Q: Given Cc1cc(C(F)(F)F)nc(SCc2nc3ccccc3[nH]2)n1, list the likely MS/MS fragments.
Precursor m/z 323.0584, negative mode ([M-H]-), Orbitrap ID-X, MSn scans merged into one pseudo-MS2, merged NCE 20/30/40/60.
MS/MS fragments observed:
m/z | norm. int. | label
--- | --- | ---
57.9755 | 26 | 
68.9957 | 45 | CF3-
111.0251 | 3 | 
193.0050 | 100 | C6H4F3N2S-
